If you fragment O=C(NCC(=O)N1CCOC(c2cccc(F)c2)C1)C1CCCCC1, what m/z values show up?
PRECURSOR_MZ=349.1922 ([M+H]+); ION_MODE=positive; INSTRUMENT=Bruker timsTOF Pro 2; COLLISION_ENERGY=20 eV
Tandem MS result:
83.085 5 C6H11+
111.081 4 C7H11O+
112.112 5 C7H14N+
140.108 6 C8H14NO+
168.103 31
182.098 100 C10H13FNO+
239.120 6 C12H16FN2O2+
349.193 3 C19H26FN2O3+
